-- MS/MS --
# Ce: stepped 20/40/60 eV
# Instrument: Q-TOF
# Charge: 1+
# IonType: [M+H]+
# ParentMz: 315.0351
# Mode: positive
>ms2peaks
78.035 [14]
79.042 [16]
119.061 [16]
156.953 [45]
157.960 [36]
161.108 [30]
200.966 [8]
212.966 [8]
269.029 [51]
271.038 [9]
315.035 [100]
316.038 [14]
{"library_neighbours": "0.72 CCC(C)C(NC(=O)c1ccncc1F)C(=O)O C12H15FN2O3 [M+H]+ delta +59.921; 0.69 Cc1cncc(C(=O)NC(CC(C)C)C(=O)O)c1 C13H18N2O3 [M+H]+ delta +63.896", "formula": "C12H15BrN2O3", "fragments": "269.029 C11H14BrN2O+; 212.966 C7H6BrN2O+; 200.966 C6H6BrN2O+; 161.108 C10H13N2+; 157.960 C5H5BrN+; 156.953 C5H4BrN+; 79.042 C5H5N+; 78.035 C5H4N+", "groups": "carboxylic acid; amide; pyridine; aryl bromide", "smiles": "C(=O)(NC(CC(C)C)C(=O)O)c1ccncc1Br", "name": "(2S)-2-[(3-bromopyridin-4-yl)formamido]-4-methylpentanoic acid"}
